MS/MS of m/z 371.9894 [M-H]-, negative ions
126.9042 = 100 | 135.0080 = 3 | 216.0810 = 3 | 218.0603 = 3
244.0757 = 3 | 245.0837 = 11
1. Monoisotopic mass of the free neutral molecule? 372.9964
2. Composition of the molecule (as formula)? C17H12INO
3. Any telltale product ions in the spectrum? 126.9042 = iodide
4. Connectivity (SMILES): O=C(c1ccc(I)cc1)c1c[nH]cc1-c1ccccc1
5. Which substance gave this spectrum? (4-iodophenyl)(4-phenyl-1H-pyrrol-3-yl)methanone
6. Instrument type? Orbitrap ID-X
7. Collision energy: NCE 60
